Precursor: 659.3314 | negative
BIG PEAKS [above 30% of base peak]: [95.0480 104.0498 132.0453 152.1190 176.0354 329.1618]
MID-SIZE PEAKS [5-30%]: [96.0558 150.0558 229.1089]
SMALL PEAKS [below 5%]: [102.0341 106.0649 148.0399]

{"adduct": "[2M-H]-", "neutral_mass": "330.1692", "formula": "C17H22N4O3", "precursor_ion": "C34H43N8O6-", "fragments": "329.1618 C17H21N4O3-; 176.0354 C9H6NO3-; 152.1190 C8H14N3-", "groups": "carboxylic acid; urea; benzene ring; pyrazole", "smiles": "CCC(C)n1ncc(NC(=O)NCc2cccc(C(=O)O)c2)c1C", "instrument": "Bruker timsTOF Pro 2", "collision_energy": "60 eV", "ccs": "252.8"}
